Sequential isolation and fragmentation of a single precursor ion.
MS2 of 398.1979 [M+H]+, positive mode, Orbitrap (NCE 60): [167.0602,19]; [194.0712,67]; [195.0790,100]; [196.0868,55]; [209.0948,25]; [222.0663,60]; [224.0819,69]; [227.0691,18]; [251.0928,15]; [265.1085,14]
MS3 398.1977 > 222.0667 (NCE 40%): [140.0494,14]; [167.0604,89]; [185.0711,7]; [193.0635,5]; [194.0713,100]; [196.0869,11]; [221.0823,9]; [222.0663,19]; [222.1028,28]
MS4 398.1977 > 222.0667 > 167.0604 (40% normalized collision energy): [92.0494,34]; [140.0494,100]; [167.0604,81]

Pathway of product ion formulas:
C24H24N5O+ -(C11H16N2)-> C13H8N3O+ -(C2HNO)-> C11H7N2+
1. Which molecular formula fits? C24H23N5O
2. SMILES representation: Cc1ccccc1N1CCN(C(=O)c2ccc(-n3cnc4ccccc43)nc2)CC1
3. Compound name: 1-{5-[4-(2-methylphenyl)piperazine-1-carbonyl]pyridin-2-yl}-1H-1,3-benzodiazole
